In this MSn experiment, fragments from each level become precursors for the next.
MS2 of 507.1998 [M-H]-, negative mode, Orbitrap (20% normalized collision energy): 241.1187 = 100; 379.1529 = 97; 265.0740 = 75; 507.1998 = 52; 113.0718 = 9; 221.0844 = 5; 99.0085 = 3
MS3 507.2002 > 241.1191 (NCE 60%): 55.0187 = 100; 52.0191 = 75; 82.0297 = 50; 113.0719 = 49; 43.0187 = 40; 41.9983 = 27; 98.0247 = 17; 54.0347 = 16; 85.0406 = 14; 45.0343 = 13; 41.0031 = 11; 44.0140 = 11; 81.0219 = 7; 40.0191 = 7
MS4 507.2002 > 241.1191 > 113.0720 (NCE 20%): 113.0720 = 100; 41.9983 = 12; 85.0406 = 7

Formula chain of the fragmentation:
C24H32ClN4O6- -(C13H15ClN2O2)-> C11H17N2O4- -(C6H8O3)-> C5H9N2O-
Question: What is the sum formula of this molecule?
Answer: C24H33ClN4O6
Question: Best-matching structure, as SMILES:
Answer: CCOC1OC(=O)CC1NC(=O)C1CCCN1C(=O)C(NC(=O)c1ccc(N)c(Cl)c1)C(C)(C)C
Question: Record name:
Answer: Belnacasan
